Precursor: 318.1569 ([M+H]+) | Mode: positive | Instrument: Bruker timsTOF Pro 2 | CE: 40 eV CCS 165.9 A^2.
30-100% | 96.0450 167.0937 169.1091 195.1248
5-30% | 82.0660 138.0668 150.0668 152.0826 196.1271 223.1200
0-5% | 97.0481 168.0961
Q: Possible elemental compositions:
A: C14H27Cl2F2N (+2.4 ppm), C15H19N5O3 (+2.6 ppm), C15H19F4N3 (-5.9 ppm), C10H25F2N5S2 (-7.3 ppm); 31 CHNOPSFCl formulas within 10 ppm
Q: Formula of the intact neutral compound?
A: C15H19N5O3
Q: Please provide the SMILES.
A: c1ncccc1OC(C)C(=O)N1CCC(c2nc(=O)[nH][nH]2)CC1
